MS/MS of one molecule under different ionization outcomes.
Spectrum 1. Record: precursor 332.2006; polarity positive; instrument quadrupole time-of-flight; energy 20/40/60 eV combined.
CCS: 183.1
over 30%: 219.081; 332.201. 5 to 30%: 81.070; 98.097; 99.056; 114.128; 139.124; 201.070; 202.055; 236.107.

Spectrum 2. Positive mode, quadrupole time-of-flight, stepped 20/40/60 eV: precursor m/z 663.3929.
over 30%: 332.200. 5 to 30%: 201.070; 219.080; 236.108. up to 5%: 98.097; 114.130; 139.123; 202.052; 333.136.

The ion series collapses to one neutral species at 331.1933 from 332.2006 as [M+H]+, 331.1928 from 663.3929 as [2M+H]+.
1. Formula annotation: C15H29N3O3S
2. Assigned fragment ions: from the [2M+H]+ precursor, 332.200 C15H30N3O3S+
3. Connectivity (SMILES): CC1CCC(NS(=O)(=O)CC(=O)N2CCC(N)CC2C)CC1
4. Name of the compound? 2-(4-amino-2-methylpiperidin-1-yl)-N-(4-methylcyclohexyl)-2-oxoethane-1-sulfonamide
